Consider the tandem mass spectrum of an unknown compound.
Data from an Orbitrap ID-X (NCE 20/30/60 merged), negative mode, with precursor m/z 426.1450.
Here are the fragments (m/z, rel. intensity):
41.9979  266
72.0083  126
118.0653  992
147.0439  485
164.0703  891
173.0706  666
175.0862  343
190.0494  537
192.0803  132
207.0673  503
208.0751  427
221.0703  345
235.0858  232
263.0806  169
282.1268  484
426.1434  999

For [M-H]- the neutral molecule weighs 426.1450 + 1.0073 = 427.1523.
The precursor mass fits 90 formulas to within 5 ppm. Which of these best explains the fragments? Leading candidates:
C19H22N7O3P +0.2 ppm, 100%
C15H19F2N9O4 -1.2 ppm, 100%
C18H18FN9O3 +1.4 ppm, 100%
C25H21N3O4 -2.2 ppm, 100%
Tied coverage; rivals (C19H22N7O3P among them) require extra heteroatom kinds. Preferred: C25H21N3O4, -2.2 ppm, RDBE 17.
How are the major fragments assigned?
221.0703 C14H9N2O-, loss of C11H11NO3
190.0494 C10H8NO3-, loss of C15H12N2O
164.0703 C9H10NO2-, loss of C16H10N2O2
118.0653 C8H8N-, loss of C17H12N2O4
41.9979 CNO-, loss of C24H20N2O3; cyanate
Assign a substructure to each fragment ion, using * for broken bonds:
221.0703 *n1nc(-c2ccc3ccccc3c2)ccc1=O
190.0494 *C(=O)NC(Cc1ccccc1)C(=O)O
164.0703 *NC(Cc1ccccc1)C(=O)O
118.0653 *NC(*)Cc1ccccc1
These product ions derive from O=C(Cn1nc(-c2ccc3ccccc3c2)ccc1=O)NC(Cc1ccccc1)C(=O)O, molecular formula C25H21N3O4.
Stereochemistry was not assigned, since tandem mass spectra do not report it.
